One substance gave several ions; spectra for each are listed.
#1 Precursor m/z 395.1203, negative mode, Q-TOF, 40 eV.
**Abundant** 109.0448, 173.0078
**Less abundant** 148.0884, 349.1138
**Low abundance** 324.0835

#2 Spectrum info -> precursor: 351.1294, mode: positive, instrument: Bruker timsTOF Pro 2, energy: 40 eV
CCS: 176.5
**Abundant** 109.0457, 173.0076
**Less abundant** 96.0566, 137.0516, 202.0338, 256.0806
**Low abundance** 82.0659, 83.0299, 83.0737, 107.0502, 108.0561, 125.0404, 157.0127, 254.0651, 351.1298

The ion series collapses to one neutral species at 350.1221 from 395.1203 as [M+HCOO]-; 350.1221 from 351.1294 as [M+H]+.
1. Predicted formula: C16H19FN4O2S
2. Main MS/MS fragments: from the [M+HCOO]- precursor, 349.1138 C16H18FN4O2S-, 173.0078 C7H6FO2S-, 148.0884 C8H10N3-
3. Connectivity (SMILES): Cc1cccc(F)c1S(=O)(=O)N1CCC(Nc2cccnn2)CC1
